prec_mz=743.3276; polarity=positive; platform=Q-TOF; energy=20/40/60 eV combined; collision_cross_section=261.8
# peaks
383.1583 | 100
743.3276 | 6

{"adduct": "[2M+Na]+", "formula": "C19H24N2O5", "precursor_ion": "C38H48N4NaO10+", "fragments": "383.1583 C19H24N2NaO5+"}
